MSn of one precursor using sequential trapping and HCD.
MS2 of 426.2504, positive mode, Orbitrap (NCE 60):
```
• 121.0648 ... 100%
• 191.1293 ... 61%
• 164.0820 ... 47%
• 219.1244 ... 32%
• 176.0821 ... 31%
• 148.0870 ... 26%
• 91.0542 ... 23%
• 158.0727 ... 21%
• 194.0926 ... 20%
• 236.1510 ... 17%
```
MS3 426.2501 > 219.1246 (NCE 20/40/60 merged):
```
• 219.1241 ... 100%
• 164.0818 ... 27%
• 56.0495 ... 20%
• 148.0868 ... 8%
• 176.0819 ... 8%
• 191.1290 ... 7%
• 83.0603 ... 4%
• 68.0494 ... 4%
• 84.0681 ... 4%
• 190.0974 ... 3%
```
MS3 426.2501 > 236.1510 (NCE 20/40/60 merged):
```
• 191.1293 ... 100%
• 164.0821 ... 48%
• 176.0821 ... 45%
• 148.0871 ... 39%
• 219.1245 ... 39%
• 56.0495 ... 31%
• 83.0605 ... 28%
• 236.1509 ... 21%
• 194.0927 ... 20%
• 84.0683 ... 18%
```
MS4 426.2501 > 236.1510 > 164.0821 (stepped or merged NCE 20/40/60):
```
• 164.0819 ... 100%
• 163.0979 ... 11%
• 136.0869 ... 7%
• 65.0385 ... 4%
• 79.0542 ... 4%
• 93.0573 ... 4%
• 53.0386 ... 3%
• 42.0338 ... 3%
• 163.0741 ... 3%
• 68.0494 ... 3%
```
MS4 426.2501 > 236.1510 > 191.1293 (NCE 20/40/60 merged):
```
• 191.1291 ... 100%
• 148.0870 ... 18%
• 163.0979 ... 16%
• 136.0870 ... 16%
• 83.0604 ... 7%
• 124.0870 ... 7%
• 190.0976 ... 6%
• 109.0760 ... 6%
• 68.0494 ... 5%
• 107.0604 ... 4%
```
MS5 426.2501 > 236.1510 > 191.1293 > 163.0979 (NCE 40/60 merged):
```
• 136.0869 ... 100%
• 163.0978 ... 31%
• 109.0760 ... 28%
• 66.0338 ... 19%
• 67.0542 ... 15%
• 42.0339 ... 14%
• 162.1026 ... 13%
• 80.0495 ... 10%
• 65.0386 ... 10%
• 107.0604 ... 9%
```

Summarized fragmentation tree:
C23H32N5O3+ -(C12H17NO2)-> C11H15N4O+
C23H32N5O3+ -(C12H14O2)-> C11H18N5O+ -(C3H8N2)-> C8H10N3O+
C23H32N5O3+ -(C12H14O2)-> C11H18N5O+ -(CH3NO)-> C10H15N4+ -(C2H4)-> C8H11N4+
{"adduct": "[M+H]+", "formula": "C23H31N5O3", "smiles": "COc1ccccc1CC(C)CC(=O)N1CCN(c2nnc(C)c(C)c2C(N)=O)CC1"}
